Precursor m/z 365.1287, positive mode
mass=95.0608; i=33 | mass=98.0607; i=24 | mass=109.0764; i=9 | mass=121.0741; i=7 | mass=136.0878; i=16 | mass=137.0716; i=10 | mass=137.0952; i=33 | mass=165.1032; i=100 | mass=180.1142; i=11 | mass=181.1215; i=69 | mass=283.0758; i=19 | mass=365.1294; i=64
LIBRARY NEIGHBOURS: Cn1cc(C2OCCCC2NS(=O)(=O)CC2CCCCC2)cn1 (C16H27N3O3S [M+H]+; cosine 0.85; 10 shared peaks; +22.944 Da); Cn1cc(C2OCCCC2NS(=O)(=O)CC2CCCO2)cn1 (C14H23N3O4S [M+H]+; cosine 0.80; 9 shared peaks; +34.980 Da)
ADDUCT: [M+H]+
FORMULA: C16H20N4O4S
FRAGMENTS: 283.0758 C12H15N2O4S+, 165.1032 C9H13N2O+, 136.0878 C7H10N3+, 98.0607 C5H8NO+, 95.0608 C5H7N2+
SMILES: C1CCOC(c2cnn(C)c2)C1NS(=O)(=O)c1cccc(C(N)=O)c1
INSTRUMENT: Bruker timsTOF Pro 2
COLLISION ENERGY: stepped 20/40/60 eV
CCS: 175.8
